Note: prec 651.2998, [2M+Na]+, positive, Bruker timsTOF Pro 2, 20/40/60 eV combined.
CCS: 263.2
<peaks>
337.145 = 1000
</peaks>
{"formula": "C17H19FN4O"}
